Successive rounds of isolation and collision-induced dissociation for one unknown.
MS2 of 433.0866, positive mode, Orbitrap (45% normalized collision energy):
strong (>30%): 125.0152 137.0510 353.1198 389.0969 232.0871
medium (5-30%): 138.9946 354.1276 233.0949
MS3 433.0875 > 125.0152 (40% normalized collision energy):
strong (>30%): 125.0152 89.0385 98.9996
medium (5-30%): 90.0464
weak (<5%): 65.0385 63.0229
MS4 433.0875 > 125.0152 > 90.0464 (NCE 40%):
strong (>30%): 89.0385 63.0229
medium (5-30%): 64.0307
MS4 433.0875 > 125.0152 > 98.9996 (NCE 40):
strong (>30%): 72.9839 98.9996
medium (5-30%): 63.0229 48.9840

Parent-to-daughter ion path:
C23H15ClFN4O2+ -(C16H9FN4O2)-> C7H6Cl+ -(Cl)-> C7H6+
C23H15ClFN4O2+ -(C16H9FN4O2)-> C7H6Cl+ -(C2H2)-> C5H4Cl+
Adduct	[M+H]+
Formula	C23H14ClFN4O2
Smiles	O=C(Cn1c(=O)n2nc(-c3cccc(F)c3)nc2c2ccccc21)c1cccc(Cl)c1
